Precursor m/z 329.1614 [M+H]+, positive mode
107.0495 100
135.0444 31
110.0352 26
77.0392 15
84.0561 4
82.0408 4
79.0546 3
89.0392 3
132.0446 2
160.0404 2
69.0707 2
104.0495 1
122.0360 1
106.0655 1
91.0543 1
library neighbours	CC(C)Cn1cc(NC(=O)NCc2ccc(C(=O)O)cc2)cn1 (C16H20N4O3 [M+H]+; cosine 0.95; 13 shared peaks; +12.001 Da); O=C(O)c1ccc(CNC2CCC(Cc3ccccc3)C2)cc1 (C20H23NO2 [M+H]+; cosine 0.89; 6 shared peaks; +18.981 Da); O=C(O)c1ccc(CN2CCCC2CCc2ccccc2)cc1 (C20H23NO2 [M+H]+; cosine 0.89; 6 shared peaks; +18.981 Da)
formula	C17H20N4O3
rdbe	10
smiles	CC(C1CC1)n1cc(NC(=O)NCc2ccc(C(=O)O)cc2)cn1
instrument	Bruker timsTOF Pro 2
collision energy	60 eV
ccs	188.2
